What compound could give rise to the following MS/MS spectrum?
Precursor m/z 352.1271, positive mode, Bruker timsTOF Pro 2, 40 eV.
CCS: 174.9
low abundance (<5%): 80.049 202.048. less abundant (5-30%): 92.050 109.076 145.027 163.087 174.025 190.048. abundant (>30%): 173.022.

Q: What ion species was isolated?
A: [M+H]+
Q: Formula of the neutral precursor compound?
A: C17H16F3N3O2
Q: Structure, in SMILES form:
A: c1cc(C(=O)NCCC(=O)NCc2cccnc2)ccc1C(F)(F)F
